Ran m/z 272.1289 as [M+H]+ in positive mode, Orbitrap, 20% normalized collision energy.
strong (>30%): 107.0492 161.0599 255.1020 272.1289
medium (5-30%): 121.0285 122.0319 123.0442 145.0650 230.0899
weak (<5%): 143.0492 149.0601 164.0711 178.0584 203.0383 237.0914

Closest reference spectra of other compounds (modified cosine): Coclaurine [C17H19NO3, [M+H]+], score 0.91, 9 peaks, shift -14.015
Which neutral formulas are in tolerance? C9H17N7OS (+0.3 ppm), C8H19ClFN5O2 (+1.8 ppm), C16H17NO3 (+2.9 ppm), C14H19F2NS (+3.7 ppm); 9 CHNOPSFCl formulas within 5 ppm
Identify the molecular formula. C16H17NO3
Fragmentation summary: 255.1020 C16H15O3+; 237.0914 C16H13O2+; 161.0599 C10H9O2+; 145.0650 C10H9O+; 143.0492 C10H7O+; 123.0442 C7H7O2+; 121.0285 C7H5O2+; 107.0492 C7H7O+
List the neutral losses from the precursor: H3N (ammonia) to 255.1020
Count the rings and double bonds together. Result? 9
What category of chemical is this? Benzylisoquinolines
Write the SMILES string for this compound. Oc1ccc(CC2NCCc3cc(O)c(O)cc32)cc1
Name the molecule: Norcoclaurine
In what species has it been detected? Gnetum parvifolium, Nelumbo nucifera, Gnetum montanum, among others
